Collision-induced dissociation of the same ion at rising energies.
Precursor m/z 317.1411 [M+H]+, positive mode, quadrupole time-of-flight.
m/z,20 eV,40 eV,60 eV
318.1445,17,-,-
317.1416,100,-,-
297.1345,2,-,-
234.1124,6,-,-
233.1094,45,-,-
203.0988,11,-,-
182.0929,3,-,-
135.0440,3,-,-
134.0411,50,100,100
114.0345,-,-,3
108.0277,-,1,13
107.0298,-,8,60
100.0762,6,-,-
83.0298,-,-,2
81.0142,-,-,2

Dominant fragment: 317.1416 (C16H18FN4O2+) at low energy, 134.0411 (C8H5FN+) at high energy.
FORMULA: C16H17FN4O2
SMILES: Cc1noc(C2CN(Cc3ccc(F)c(C#N)c3)CC(C)O2)n1
